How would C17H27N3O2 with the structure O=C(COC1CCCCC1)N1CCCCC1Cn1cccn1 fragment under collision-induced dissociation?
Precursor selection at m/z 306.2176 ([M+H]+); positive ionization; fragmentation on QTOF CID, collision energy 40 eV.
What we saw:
strong (>30%): 156.1025 [C8H14NO2+] 238.1813 [C14H24NO2+]
medium (5-30%): 98.0973 [C6H12N+] 110.0972 [C7H12N+] 140.1078 [C8H14NO+]
weak (<5%): 83.0864 [C6H11+]
